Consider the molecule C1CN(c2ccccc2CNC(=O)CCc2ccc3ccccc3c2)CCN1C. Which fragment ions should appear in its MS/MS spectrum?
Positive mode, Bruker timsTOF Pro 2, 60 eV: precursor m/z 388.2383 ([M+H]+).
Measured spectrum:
strong (>30%): 118.066 [C8H8N+] 141.071 [C11H9+] 146.097 [C10H12N+] 131.074 [C9H9N+] 174.116 [C11H14N2+] 70.065 [C4H8N+] 91.055 [C7H7+] 130.066 [C9H8N+] 120.082 [C8H10N+]
medium (5-30%): 117.058 [C8H7N+] 155.086 [C12H11+] 177.140 [C11H17N2+] 159.093 [C10H11N2+] 144.081 [C10H10N+] 189.139 [C12H17N2+] 173.108 [C11H13N2+] 183.081 [C13H11O+] 105.071 133.087 [C9H11N+] 129.070 [C10H9+]
